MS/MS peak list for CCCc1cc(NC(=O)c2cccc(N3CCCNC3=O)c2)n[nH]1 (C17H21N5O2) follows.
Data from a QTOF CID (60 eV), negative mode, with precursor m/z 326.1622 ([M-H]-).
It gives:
(150.0672,100),
(122.0358,6),
(121.0284,72),
(91.0425,3)
Collision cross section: 192.2
